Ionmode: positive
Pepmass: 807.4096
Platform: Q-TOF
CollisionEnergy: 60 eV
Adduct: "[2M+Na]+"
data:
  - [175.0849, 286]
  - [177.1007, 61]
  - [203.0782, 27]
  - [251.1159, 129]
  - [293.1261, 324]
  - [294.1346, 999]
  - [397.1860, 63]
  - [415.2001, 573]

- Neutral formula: C24H28N2O3
- Peak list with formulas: 415.2001 C24H28N2NaO3+; 293.1261 C16H18N2NaO2+; 251.1159 C14H16N2NaO+; 177.1007 C8H14N2NaO+; 175.0849 C8H12N2NaO+
- What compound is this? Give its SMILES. CCc1ccccc1OC(C(=O)N1CCCC2(CNC(=O)C2)C1)c1ccccc1
